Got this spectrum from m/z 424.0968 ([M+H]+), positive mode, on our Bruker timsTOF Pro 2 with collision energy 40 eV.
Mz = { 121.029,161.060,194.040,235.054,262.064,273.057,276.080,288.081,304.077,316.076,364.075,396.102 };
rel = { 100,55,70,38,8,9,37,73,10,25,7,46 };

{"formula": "C21H17N3O5S", "fragments": "396.102 C20H18N3O4S+; 288.081 C14H14N3O2S+; 121.029 C7H5O2+", "smiles": "n1c(C2COc3ccccc3O2)nc2sc(=Cc3ccc(OC)cc3OC)c(=O)n12"}
